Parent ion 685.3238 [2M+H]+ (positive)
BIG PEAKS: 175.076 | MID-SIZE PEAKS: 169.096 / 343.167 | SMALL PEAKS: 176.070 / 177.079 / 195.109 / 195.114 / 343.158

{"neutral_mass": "342.1580", "formula": "C19H22N2O4", "fragments": "343.167 C19H23N2O4+; 195.114 C10H15N2O2+; 175.076 C11H11O2+; 169.096 C8H13N2O2+", "groups": "amide, lactam, methoxy, benzene ring, furan", "smiles": "COc1cccc2cc(C(C)NC(=O)C3CC(=O)N(C4CC4)C3)oc12", "name": "1-cyclopropyl-N-[1-(7-methoxy-1-benzofuran-2-yl)ethyl]-5-oxopyrrolidine-3-carboxamide", "instrument": "Bruker timsTOF Pro 2", "collision_energy": "40 eV", "ccs": "243.9"}
